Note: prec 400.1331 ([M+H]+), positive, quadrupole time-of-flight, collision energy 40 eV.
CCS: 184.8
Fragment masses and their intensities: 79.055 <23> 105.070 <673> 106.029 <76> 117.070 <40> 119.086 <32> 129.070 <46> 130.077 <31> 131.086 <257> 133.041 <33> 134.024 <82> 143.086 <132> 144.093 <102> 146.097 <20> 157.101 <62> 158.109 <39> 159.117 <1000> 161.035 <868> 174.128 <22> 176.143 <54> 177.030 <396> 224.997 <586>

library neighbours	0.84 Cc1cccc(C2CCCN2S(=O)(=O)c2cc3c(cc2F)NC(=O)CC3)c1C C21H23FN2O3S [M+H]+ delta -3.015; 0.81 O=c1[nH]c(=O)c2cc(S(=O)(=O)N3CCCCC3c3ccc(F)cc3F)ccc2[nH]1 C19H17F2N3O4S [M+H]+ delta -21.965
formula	C20H21N3O4S
fragments	224.997 C8H5N2O4S+; 161.035 C8H5N2O2+; 159.117 C12H15+; 157.101 C12H13+; 144.093 C11H12+; 143.086 C11H11+; 131.086 C10H11+; 105.070 C8H9+
name	6-{[2-(4-methylphenyl)piperidin-1-yl]sulfonyl}-1,2,3,4-tetrahydroquinazoline-2,4-dione
smiles	Cc1ccc(C2CCCCN2S(=O)(=O)c2ccc3[nH]c(=O)[nH]c(=O)c3c2)cc1
